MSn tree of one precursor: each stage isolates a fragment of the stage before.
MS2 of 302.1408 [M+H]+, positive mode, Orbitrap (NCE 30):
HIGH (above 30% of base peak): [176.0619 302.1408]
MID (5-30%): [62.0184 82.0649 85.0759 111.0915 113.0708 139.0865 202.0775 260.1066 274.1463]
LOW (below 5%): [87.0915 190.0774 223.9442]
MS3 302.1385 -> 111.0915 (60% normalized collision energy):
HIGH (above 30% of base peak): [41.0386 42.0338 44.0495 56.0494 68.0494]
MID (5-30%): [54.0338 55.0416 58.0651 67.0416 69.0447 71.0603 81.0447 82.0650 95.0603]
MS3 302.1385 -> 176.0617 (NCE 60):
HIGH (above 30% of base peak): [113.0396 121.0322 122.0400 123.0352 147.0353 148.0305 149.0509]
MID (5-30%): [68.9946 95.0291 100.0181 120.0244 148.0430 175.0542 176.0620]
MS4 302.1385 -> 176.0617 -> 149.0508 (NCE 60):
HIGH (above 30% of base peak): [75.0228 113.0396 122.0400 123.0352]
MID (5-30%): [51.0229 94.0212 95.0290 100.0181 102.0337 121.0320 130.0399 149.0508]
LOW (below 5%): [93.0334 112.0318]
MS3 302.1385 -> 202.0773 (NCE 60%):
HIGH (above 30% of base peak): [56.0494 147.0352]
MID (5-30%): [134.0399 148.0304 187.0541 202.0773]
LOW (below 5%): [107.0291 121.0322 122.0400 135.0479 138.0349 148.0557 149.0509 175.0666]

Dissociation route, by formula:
C15H17FN5O+ -(C9H6FN3O)-> C6H11N2+
C15H17FN5O+ -(C6H10N2O)-> C9H7FN3+ -(CHN)-> C8H6FN2+
C15H17FN5O+ -(C4H8N2O)-> C11H9FN3+
FORMULA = C15H16FN5O
SMILES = O=C1CN(C2CN(c3ncnc4ccc(F)cc34)C2)CCN1
